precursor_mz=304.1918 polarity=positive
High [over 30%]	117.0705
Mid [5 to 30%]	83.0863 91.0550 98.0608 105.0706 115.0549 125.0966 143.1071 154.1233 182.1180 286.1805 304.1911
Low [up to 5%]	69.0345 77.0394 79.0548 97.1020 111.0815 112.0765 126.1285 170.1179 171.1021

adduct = [M+H]+
neutral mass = 303.1834
formula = C18H25NO3
smiles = O=C(O)CC(C)(CC(C)C)C(=O)N1CCC1c1ccccc1
name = 3,5-dimethyl-3-(2-phenylazetidine-1-carbonyl)hexanoic acid
instrument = Bruker timsTOF Pro 2
collision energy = stepped 20/40/60 eV
